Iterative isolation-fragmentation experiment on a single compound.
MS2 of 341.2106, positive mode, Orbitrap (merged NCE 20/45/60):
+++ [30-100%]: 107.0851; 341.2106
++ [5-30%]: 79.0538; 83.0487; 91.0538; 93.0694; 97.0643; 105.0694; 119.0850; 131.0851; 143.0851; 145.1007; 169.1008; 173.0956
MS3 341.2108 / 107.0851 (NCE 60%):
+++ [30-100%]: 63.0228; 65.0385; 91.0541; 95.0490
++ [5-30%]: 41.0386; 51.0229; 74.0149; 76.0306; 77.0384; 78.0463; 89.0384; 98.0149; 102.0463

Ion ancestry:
C22H29O3+, minus C14H18O3 gives C8H11+
What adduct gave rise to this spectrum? [M+H-H2O]+
Best-fit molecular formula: C22H30O4
Proposed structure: CC12CCC(=O)C=C1C=CC1C2CCC2(C)C1CCC2(O)CCC(=O)O
Annotated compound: Canrenoic acid
